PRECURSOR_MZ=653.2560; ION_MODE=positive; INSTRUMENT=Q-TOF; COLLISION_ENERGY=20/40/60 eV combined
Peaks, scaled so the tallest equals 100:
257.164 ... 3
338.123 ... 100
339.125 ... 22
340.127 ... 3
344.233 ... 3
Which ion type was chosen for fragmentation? [2M+Na]+. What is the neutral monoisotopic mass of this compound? 315.1331. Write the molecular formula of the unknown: C15H17N5O3. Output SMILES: CN(C(=O)C1CC1)c1ccccc1C(=O)NCc1n[nH]c(=O)[nH]1. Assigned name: 2-(N-methylcyclopropaneamido)-N-[(5-oxo-4,5-dihydro-1H-1,2,4-triazol-3-yl)methyl]benzamide.
